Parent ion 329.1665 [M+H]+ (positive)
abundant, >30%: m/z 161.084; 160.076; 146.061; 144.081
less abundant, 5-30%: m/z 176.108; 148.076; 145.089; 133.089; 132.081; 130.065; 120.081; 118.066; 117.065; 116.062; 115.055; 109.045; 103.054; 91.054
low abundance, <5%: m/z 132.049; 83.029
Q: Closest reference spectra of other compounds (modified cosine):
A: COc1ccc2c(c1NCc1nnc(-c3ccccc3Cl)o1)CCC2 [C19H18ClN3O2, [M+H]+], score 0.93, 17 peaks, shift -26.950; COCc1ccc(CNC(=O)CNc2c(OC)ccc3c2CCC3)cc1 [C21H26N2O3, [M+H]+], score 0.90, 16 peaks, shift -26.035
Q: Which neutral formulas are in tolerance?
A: C21H25ClO (-0.5 ppm), C13H29ClN2O3S (+1.5 ppm), C19H21FN2O2 (+1.6 ppm); 41 CHNOPSFCl formulas within 10 ppm
Q: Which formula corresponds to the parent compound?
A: C19H21FN2O2
Q: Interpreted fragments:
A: 161.084 C10H11NO+, 146.061 C9H8NO+, 145.089 C10H11N+
Q: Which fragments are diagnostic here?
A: 109.045 = fluorobenzyl; 91.054 = benzyl/tropylium
Q: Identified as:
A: N-[(4-fluorophenyl)methyl]-2-[(5-methoxy-2,3-dihydro-1H-inden-4-yl)amino]acetamide
Q: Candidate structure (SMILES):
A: COc1ccc2c(c1NCC(=O)NCc1ccc(F)cc1)CCC2
Q: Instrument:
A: Bruker timsTOF Pro 2
Q: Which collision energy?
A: 60 eV
Q: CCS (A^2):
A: 182.9
